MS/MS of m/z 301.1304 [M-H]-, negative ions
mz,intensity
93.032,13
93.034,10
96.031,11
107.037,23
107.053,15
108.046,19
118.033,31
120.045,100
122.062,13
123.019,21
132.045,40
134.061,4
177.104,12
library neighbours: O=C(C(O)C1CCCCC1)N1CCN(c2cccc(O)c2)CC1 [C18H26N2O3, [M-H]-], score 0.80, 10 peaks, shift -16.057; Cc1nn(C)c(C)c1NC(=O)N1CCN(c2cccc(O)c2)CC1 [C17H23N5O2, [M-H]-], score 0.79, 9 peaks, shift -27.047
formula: C15H18N4O3
smiles: n1oc(C)cc1NC(=O)N1CCN(c2cccc(O)c2)CC1
instrument: Bruker timsTOF Pro 2
collision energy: 60 eV
ccs: 181.1
